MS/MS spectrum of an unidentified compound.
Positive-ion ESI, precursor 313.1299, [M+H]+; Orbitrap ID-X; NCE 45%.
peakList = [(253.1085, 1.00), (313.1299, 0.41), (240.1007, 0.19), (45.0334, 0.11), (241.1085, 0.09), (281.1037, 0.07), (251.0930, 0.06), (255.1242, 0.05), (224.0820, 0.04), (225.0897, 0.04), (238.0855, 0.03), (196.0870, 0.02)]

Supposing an [M+H]+ ion, M works out to 313.1299 - 1.0073 = 312.1226 Da.
With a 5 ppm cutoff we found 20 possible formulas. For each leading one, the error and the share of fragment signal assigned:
C16H16N4O3 +1.2 ppm, 100%
C12H20F3N2O2P +3.8 ppm, 97%
C11H17ClN8O +4.0 ppm, 99%
C10H17N8O2P +4.5 ppm, 100%
Tie-break: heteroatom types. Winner C16H16N4O3 (+1.2 ppm, RDBE 11); runner-up C10H17N8O2P needs more element kinds.
Candidate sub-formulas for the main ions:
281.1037 C15H13N4O2+, loss of methanol (CH4O)
255.1242 C14H15N4O+, loss of C2H2O2
253.1085 C14H13N4O+, loss of C2H4O2
251.0930 C14H11N4O+, loss of C2H6O2
241.1085 C13H13N4O+, loss of C3H4O2
224.0820 C13H10N3O+, loss of C3H7NO2
45.0334 C2H5O+, loss of C14H12N4O2
The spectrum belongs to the C16H16N4O3 compound COCC(=O)Nc1ccc(-c2cn3nc(OC)ccc3n2)cc1.
